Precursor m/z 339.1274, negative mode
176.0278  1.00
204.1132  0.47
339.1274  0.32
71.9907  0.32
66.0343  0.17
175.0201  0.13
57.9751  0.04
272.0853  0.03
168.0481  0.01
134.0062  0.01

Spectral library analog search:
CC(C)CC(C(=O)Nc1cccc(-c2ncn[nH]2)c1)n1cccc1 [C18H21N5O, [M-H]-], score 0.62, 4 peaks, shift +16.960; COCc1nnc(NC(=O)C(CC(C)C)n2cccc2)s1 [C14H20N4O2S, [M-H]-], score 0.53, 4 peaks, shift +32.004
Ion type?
[M-H]-
Which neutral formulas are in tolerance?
C18H20N4OS (-3.3 ppm), C10H18F6N4O2 (+3.8 ppm), C18H25FOS2 (+4.7 ppm); 31 CHNOPSFCl formulas within 5 ppm
So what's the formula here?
C18H20N4OS
In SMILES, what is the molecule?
CC(C)CC(C(=O)Nc1nc(-c2cccnc2)cs1)n1cccc1
Which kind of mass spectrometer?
Orbitrap ID-X
Collision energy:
NCE 45
